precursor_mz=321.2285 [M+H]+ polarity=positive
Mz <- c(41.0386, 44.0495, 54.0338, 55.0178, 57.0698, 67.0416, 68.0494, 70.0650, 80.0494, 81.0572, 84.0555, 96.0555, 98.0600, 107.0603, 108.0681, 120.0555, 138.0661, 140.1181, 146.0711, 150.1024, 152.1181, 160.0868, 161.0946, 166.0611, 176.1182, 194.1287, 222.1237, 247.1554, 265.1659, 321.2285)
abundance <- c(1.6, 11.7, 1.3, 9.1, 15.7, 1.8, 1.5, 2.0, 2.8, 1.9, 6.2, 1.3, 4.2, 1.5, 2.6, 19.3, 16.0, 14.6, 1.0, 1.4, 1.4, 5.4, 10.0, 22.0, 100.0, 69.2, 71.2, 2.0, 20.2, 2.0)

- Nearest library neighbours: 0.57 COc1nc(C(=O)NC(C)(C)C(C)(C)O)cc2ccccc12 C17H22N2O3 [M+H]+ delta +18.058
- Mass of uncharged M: 320.2212
- Which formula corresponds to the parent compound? C17H28N4O2
- Motif-indicating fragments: 57.0698 = butyl cation
- What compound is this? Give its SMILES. C(C)(C)(C)c1cc(NC(=O)C2CC(=O)N(C)C2)n(C(C)(C)C)n1
- MS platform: Orbitrap ID-X, MSn scans merged into one pseudo-MS2
- Which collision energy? NCE 15/20/40/60 merged
